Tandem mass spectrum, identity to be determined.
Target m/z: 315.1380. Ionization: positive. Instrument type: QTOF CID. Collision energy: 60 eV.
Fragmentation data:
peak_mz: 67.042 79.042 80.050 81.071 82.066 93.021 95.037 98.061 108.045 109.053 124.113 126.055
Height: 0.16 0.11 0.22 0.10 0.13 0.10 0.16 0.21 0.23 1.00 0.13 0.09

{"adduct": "[M+H]+", "precursor_ion": "C14H23N2O4S+", "formula": "C14H22N2O4S", "rdbe": "5", "groups": "alcohol; methoxy; sulfonamide; pyridine", "smiles": "COc1cncc(S(=O)(=O)N2CCC(O)CC(C)(C)C2)c1", "name": "1-[(5-methoxypyridin-3-yl)sulfonyl]-6,6-dimethylazepan-4-ol"}
